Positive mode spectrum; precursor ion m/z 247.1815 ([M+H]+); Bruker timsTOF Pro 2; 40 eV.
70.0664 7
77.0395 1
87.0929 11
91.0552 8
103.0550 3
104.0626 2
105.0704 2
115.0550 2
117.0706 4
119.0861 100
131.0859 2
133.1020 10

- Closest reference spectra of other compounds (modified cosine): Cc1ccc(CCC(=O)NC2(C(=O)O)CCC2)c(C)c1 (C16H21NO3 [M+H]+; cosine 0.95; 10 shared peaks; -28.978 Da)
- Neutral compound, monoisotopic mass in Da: 246.1732
- Empirical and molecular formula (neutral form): C15H22N2O
- Fragment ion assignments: 133.1020 C10H13+; 119.0861 C9H11+; 87.0929 C4H11N2+
- Degrees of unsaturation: 6
- Write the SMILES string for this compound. Cc1ccc(CCC(=O)N2CCC(N)C2)c(C)c1
